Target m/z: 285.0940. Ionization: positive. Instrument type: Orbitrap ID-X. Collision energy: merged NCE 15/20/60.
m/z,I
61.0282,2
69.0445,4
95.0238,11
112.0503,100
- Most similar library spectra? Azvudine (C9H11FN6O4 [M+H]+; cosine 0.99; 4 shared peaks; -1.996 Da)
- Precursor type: [M+H]+
- What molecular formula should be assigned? C9H12N6O5
- Report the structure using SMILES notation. [N-]=[N+]=NC1(CO)OC(n2ccc(N)nc2=O)C(O)C1O
- Exam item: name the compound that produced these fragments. 4'-Azidocytidine
